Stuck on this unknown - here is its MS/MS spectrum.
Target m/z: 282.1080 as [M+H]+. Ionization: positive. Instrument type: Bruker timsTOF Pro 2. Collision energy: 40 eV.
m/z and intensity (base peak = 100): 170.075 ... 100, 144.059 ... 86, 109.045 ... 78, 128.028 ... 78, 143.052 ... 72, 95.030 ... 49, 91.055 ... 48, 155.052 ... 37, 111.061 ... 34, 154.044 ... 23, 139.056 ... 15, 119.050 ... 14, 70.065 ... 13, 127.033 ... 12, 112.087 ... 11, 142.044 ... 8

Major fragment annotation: 144.059 C5H10N3S+, 128.028 C4H6N3S+, 109.045 C7H6F+, 95.030 C6H4F+, 91.055 C7H7+
Which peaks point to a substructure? 109.045 = fluorobenzyl
Molecular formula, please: C13H16FN3OS
Functional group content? thioether; benzene ring; aryl fluoride
Which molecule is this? 3-{[2-(4-fluorophenoxy)ethyl]sulfanyl}-5-(propan-2-yl)-4H-1,2,4-triazole
Output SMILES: S(CCOc1ccc(F)cc1)c1nnc(C(C)C)[nH]1
